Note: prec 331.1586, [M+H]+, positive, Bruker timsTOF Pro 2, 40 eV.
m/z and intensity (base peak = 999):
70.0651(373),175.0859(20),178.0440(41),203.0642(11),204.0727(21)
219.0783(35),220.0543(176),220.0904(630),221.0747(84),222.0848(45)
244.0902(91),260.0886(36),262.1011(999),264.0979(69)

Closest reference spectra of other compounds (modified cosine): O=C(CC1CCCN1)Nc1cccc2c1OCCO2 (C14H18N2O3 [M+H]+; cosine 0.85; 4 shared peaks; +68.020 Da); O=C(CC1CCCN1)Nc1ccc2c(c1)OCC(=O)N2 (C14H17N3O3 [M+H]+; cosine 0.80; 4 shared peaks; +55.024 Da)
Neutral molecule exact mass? 330.1514
Candidate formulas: C17H22N4OS (-0.3 ppm), C9H21ClF2N8O (+5.5 ppm), C8H21F2N8O2P (+6.1 ppm), C13H24F2O7 (+7.0 ppm); 45 CHNOPSFCl formulas within 10 ppm
What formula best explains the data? C17H22N4OS
Major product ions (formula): 260.0886 C13H14N3OS+; 178.0440 C8H8N3S+; 70.0651 C4H8N+
Give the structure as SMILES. O=C(CC1CCCN1)Nc1ccc2nc(N3CCCC3)sc2c1
